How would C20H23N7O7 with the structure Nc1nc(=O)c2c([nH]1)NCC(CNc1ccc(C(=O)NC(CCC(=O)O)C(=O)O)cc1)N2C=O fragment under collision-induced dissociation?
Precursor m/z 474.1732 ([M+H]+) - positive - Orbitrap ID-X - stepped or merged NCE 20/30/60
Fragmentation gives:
120.044 42 C7H6NO+
134.060 9 C8H8NO+
166.072 57 C6H8N5O+
167.044 8 C5H5N5O2+
180.088 20 C7H10N5O+
208.083 30 C8H10N5O2+
299.125 8 C14H15N6O2+
327.120 100 C15H15N6O3+
